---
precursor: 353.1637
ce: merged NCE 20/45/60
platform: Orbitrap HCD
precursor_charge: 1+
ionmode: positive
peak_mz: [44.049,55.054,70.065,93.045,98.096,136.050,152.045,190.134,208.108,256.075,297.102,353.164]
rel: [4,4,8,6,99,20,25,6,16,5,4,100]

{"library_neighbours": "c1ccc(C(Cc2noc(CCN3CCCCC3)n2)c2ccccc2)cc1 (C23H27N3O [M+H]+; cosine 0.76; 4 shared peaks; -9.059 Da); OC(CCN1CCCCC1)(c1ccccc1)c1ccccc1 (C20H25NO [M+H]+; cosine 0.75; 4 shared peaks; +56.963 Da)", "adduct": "[M+H]+", "candidate_formulas": "C15H26ClFN2O4 (-0.3 ppm), C16H24N4O3S (-1.4 ppm), C9H18F6N8 (+1.6 ppm), C16H21F5N2O (-2.8 ppm), C13H25FN4O4S (-4.6 ppm); 26 CHNOPSFCl formulas within 5 ppm", "formula": "C16H24N4O3S", "fragments": "297.102 C12H17N4O3S+, 256.075 C10H14N3O3S+, 136.050 C6H6N3O+, 98.096 C6H12N+, 70.065 C4H8N+, 55.054 C4H7+, 44.049 C2H6N+", "name": "6-(AZEPANE-1-SULFONYL)-2-BUTYL-2H,3H-[1,2,4]TRIAZOLO[4,3-A]PYRIDIN-3-ONE", "smiles": "CCCCn1nc2ccc(S(=O)(=O)N3CCCCCC3)cn2c1=O"}
